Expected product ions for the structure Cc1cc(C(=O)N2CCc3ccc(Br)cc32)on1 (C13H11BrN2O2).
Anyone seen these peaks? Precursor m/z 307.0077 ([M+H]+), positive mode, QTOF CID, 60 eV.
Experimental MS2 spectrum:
low abundance: 77.039 [C6H5+] 144.082 205.961 [C9H5BrN+]. less abundant: 89.039 [C7H5+] 90.047 [C7H6+] 91.055 [C7H7+] 102.047 [C8H6+] 119.074 [C8H9N+] 127.043 [C9H5N+] 128.050 [C9H6N+] 145.053 [C9H7NO+]. abundant: 82.029 [C4H4NO+] 110.025 [C5H4NO2+] 117.058 [C8H7N+] 118.066 [C8H8N+] 130.066 [C9H8N+].
